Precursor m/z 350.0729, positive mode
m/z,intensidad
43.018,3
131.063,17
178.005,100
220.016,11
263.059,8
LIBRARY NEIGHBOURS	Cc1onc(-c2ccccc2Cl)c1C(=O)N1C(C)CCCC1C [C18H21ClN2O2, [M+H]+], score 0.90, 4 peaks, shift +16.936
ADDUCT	[M+H]+
NEUTRAL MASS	349.0652
FORMULA	C16H16ClN3O2S
FRAGMENTS	220.016 C11H7ClNO2+; 178.005 C9H5ClNO+; 131.063 C5H11N2S+
GROUPS	amide; thioether; benzene ring; aryl chloride
SMILES	CCSC1=NCCN1C(=O)c1c(-c2ccccc2Cl)noc1C
INSTRUMENT	Orbitrap ID-X
COLLISION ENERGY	NCE 30%
